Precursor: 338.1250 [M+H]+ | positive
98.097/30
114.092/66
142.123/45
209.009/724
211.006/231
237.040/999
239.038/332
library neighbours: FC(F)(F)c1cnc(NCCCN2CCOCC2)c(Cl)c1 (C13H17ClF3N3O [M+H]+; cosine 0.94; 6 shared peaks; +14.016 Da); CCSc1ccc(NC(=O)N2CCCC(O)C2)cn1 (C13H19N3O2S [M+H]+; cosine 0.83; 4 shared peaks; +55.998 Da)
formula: C14H19ClF3N3O
smiles: OC1CCN(CCCNc2ncc(C(F)(F)F)cc2Cl)CC1
instrument: Bruker timsTOF Pro 2
collision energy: 40 eV
ccs: 172.1
